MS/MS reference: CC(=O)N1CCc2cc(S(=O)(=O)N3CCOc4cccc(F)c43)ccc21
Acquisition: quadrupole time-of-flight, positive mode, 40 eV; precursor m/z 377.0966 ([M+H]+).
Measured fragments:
# w <5%
124.0558
# m 5-30%
160.0765, 152.0510, 138.0356, 134.0605
# s >30%
161.0838, 153.0590, 119.0732, 118.0656
Ion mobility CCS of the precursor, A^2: 191.4
